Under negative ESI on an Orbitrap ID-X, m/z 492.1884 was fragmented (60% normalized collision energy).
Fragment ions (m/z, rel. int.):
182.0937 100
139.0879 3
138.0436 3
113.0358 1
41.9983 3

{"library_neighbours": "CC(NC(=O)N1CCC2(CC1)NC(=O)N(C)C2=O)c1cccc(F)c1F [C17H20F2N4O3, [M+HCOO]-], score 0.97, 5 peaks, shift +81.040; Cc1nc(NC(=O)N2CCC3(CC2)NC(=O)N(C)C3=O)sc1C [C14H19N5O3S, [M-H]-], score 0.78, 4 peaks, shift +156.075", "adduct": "[M+HCOO]-", "candidate_formulas": "C24H25N5O4 (-1.0 ppm), C13H30FN7O7S (-2.1 ppm), C24H28ClF2N3O (+2.9 ppm), C14H26ClF4N9O (+3.8 ppm), C22H30N3O5P (-4.7 ppm); 77 CHNOPSFCl formulas within 5 ppm", "formula": "C24H25N5O4", "fragments": "182.0937 C8H12N3O2-, 138.0436 C6H6N2O2-, 41.9983 CNO-", "groups": "amide, imide, urea, benzene ring, piperidine", "smiles": "CN1C(=O)NC2(CCN(C(=O)Nc3cccc(C(=O)N4CCc5ccccc54)c3)CC2)C1=O"}
